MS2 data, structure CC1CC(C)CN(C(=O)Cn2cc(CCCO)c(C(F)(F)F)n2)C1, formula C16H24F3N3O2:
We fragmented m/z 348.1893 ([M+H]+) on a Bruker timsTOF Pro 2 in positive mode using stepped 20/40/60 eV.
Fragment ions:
BEGIN PEAKS
	peak 112.1130 / 25 = C7H14N+
	peak 126.1286 / 19 = C8H16N+
	peak 141.0267 / 4
	peak 163.0487 / 13 = C6H6F3N2+
	peak 189.0642 / 8 = C8H8F3N2+
	peak 207.0748 / 6 = C8H10F3N2O+
	peak 280.1470 / 5 = C14H19FN3O2+
	peak 288.1720 / 18 = C16H22N3O2+
	peak 302.1483 / 7 = C14H19F3N3O+
	peak 308.1783 / 12 = C16H23FN3O2+
	peak 330.1798 / 21 = C16H23F3N3O+
	peak 348.1902 / 100 = C16H25F3N3O2+
END PEAKS
CCS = 183.3
